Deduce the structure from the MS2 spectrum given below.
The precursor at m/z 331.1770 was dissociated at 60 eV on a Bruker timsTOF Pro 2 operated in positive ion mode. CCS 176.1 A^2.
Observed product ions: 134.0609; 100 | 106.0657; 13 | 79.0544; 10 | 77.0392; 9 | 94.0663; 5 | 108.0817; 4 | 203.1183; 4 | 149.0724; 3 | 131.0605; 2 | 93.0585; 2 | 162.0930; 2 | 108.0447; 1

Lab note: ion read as [M+H]+, so M = 331.1770 - 1.0073 = 330.1697 Da.
Of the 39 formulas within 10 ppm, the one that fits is C17H22N4O3 (+1.6 ppm, RDBE 9).
Subformula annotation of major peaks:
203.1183 C12H15N2O+, loss of C5H8N2O2
149.0724 C8H9N2O+, loss of C9H14N2O2
134.0609 C8H8NO+, loss of C9H15N3O2
108.0817 C7H10N+, loss of C10H13N3O3
106.0657 C7H8N+, loss of C10H15N3O3
94.0663 C6H8N+, loss of C11H15N3O3
77.0392 C6H5+, loss of C11H18N4O3
Our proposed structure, Cn1ccc(C(=O)NC2COCC2Oc2cn[nH]c2)c1C1CCC1, matches the formula C17H22N4O3.
